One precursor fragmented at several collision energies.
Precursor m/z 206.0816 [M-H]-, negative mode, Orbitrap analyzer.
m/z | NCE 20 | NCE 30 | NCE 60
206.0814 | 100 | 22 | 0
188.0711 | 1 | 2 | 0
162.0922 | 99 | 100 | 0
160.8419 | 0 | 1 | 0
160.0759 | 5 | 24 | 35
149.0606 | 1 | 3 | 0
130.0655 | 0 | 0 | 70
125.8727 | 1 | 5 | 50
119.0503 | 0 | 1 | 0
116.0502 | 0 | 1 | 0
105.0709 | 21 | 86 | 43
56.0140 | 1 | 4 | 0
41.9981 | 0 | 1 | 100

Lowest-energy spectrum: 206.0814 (C11H12NO3-) on top. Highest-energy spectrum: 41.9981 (CNO-) on top.
fragments	162.0922 C10H12NO-, 160.0759 C10H10NO-, 130.0655 C9H8N-, 105.0709 C8H9-, 41.9981 CNO-
formula	C11H13NO3
smiles	Cc1ccc(C(=O)NCC(=O)O)cc1C
name	3,4-Dimethylhippuric acid
